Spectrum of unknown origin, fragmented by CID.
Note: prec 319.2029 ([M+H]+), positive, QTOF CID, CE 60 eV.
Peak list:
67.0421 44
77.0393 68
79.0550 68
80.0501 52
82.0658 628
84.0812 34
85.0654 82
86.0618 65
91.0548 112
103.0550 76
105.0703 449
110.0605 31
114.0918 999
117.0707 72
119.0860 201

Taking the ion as [M+H]+, the neutral mass is 319.2029 - 1.0073 = 318.1956 Da.
Formula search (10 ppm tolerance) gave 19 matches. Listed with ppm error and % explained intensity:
C11H26N8OS +1.9 ppm, 91%
C18H26N2O3 +4.0 ppm, 96%
C12H27N6O2P +7.3 ppm, 98%
C13H24F2N6O -7.4 ppm, 91%
Fragment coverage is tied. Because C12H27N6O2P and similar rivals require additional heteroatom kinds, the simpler C18H26N2O3 is chosen (+4.0 ppm; RDBE 7).
Formulas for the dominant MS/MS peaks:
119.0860 C9H11+, loss of C9H16N2O3
114.0918 C6H12NO+, loss of C12H15NO2
105.0703 C8H9+, loss of C10H18N2O3
91.0548 C7H7+, loss of C11H20N2O3; benzyl/tropylium
82.0658 C5H8N+, loss of C13H19NO3
Putative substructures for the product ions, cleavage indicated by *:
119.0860 *CCc1ccccc1C
114.0918 *N1CCCC1(*)COC
105.0703 *Cc1ccccc1C
91.0548 *c1ccccc1C
Compound: 2-(methoxymethyl)-N-methyl-1-[3-(2-methylphenyl)propanoyl]pyrrolidine-2-carboxamide. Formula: C18H26N2O3. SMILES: CNC(=O)C1(COC)CCCN1C(=O)CCc1ccccc1C.
